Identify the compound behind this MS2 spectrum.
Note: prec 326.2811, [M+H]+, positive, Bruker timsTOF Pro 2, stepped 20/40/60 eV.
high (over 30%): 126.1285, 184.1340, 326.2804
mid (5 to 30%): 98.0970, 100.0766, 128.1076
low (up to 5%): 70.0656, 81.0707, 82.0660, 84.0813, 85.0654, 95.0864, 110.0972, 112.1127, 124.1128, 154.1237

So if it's [M+H]+, the molecule itself is 326.2811 - 1.0073 = 325.2738 Da.
The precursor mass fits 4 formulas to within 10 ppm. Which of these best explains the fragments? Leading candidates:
C18H35N3O2 +2.8 ppm, 100%
C13H33F2N7 -8.4 ppm, 0%
C23H35N -9.6 ppm, 53%
Peak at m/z 184.1340: consistent with C10H18NO2+ from C18H35N3O2, impossible for C23H35N.
Fragments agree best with C18H35N3O2, which has 3 rings plus double bonds and a +2.8 ppm error.
Fragment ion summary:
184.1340 C10H18NO2+, loss of C8H18N2
154.1237 C9H16NO+, loss of C9H20N2O
128.1076 C7H14NO+, loss of C11H22N2O
126.1285 C8H16N+, loss of C10H20N2O2
112.1127 C7H14N+, loss of C11H22N2O2
110.0972 C7H12N+, loss of C11H24N2O2
100.0766 C5H10NO+, loss of C13H26N2O; methylene-morpholinium
98.0970 C6H12N+, loss of C12H24N2O2
Pretty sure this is CC(NCC1(CO)COCC2(CCC2)N1C)C1CCN(C)CC1 - formula checks out as C18H35N3O2.
